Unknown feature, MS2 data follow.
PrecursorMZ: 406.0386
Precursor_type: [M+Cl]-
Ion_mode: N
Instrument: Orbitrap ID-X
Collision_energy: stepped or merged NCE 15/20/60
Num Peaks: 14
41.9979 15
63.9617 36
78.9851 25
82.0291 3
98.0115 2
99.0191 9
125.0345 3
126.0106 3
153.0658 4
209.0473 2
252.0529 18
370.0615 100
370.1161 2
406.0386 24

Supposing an [M+Cl]- ion, M works out to 406.0386 - 34.9694 = 371.0692 Da.
Formula: C15H18ClN3O4S, -3.9 ppm, RDBE 8 (one of 75 candidates at 5 ppm).
Here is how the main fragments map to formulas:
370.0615 C15H17ClN3O4S-, loss of hydrogen chloride (ClH)
252.0529 C11H11ClN3O2-, loss of C4H7ClO2S
78.9851 CH3O2S-, loss of C14H15Cl2N3O2
63.9617 O2S-, loss of C15H18Cl2N3O2
41.9979 CNO-, loss of C14H18Cl2N2O3S; cyanate
Substructures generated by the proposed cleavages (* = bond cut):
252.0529 *NC(=O)CN1CCN(c2cccc(Cl)c2)C1=O
With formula C15H18ClN3O4S, the structure that explains the spectrum is O=C(CN1CCN(c2cccc(Cl)c2)C1=O)NC1CCS(=O)(=O)C1.
